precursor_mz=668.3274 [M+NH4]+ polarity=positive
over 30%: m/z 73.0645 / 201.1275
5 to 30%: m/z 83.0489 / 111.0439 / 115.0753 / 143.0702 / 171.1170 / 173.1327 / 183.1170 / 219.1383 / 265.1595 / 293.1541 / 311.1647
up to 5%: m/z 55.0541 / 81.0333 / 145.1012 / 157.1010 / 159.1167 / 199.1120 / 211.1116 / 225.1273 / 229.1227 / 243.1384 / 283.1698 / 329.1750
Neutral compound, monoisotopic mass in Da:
650.2938
State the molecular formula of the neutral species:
C33H46O13
Which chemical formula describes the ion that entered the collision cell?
C33H50NO13+
Assign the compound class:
Pentacarboxylic acids and derivatives
Classification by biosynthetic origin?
Terpenoids; Diterpenoids; Colensane and Clerodane diterpenoids
What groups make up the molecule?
ester, epoxide
Structure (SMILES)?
CCC(C)(OC(C)=O)C(=O)OC1C(OC(C)=O)CC2C(C)(C3CC4C=COC4O3)C(C)CC(OC(C)=O)C2(COC(C)=O)C12CO2
Title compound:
Clerodendrin b acetate
Reported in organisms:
Volkameria inermis
Instrument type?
Orbitrap ID-X
Collision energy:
NCE 30%
